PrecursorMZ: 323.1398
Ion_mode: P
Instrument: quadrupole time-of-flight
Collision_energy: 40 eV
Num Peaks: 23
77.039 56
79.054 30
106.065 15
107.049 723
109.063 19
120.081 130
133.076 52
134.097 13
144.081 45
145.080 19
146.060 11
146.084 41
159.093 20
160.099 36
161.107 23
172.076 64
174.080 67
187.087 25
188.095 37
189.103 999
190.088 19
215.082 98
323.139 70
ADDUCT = [M+H]+
FORMULA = C19H18N2O3
SMILES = Cc1coc(-c2ccc(C)c(NC(=O)Cc3cccc(O)c3)c2)n1
